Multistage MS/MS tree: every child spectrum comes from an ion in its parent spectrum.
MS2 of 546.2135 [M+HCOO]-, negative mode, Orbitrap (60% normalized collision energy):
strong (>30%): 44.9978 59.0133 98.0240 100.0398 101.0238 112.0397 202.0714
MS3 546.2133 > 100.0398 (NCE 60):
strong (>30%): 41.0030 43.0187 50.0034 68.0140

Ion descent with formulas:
C19H36N3O15- -(C15H30N2O13)-> C4H6NO2-
formula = C18H35N3O13
np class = Carbohydrates > Polyols
smiles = NC1C(OC2C(CO)OC(OC3C(CO)OC(O)C(N)C3O)C(N)C2O)OC(CO)C(O)C1O
name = D-Glucosaminide
reported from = Mycosphaerella pinodes
